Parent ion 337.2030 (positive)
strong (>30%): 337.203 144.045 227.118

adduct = [M+H]+
formula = C20H24N4O
groups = amide; benzene ring; indole; piperidine; imidazole
smiles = CC(C)c1nccn1C1CCCN(C(=O)c2ccc3cc[nH]c3c2)C1
instrument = Bruker timsTOF Pro 2
collision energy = 20 eV
ccs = 187.1
